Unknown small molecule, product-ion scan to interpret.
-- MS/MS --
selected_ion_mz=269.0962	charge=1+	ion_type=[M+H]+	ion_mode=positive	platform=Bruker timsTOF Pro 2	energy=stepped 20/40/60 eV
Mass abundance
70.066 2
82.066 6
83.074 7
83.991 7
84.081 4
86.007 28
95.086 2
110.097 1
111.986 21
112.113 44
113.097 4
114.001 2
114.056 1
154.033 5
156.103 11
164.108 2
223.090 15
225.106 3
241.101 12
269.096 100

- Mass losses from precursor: CO (carbon monoxide) to 241.101, CH2O2 (formic acid (or H2O + CO)) to 223.090
- Provide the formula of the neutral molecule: C12H16N2O3S
- Compound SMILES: C1(CCC)(C(=O)O)CCCN1C(=O)c1cncs1
